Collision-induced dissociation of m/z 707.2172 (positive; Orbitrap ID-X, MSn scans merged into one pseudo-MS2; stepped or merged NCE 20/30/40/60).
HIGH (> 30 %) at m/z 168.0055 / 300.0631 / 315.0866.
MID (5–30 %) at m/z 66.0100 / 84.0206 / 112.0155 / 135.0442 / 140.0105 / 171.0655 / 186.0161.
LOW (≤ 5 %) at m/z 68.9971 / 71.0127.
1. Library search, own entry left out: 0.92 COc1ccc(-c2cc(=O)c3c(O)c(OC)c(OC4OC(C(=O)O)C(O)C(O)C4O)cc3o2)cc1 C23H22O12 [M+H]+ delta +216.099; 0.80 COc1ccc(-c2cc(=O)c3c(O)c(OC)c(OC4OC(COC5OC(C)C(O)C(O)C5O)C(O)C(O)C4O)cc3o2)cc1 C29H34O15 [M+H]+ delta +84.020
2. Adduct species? [M+H]+
3. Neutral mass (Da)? 706.2109
4. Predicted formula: C33H38O17
5. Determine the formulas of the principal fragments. 315.0866 C17H15O6+; 300.0631 C16H12O6+; 171.0655 C8H11O4+; 168.0055 C7H4O5+; 140.0105 C6H4O4+
6. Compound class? Phenylpropanoids and polyketides > Flavonoids > Flavonoid glycosides
7. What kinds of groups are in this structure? ester; phenol; alcohol; methoxy; glycoside; benzene ring
8. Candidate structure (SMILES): COc1ccc(-c2cc(=O)c3c(O)c(OC)c(OC4OC(COC5OC(C)C(O)C(OC(C)=O)C5OC(C)=O)C(O)C(O)C4O)cc3o2)cc1
9. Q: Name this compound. Isolinariinn C
